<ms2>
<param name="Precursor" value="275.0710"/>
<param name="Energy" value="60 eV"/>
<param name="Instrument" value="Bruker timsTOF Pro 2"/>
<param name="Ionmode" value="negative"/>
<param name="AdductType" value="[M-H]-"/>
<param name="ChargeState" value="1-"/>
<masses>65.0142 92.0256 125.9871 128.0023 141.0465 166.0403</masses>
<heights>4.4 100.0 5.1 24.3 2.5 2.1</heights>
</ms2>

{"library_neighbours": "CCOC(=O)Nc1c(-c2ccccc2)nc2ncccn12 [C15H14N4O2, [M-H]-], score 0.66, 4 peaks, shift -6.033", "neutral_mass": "276.0778", "candidate_formulas": "C13H13ClN4O (+1.8 ppm), C8H18F2N2O2S2 (+1.8 ppm), C12H17ClO5 (+6.6 ppm), C10H19ClF2O2S (+7.4 ppm), C9H19F2O3PS (+8.0 ppm); 43 CHNOPSFCl formulas within 10 ppm", "formula": "C13H13ClN4O", "fragments": "128.0023 C4H3ClN3-; 125.9871 C4HClN3-; 92.0256 C4H2N3-", "rdbe": "9", "smiles": "CNC(=O)c1cccc(CNc2ncncc2Cl)c1"}
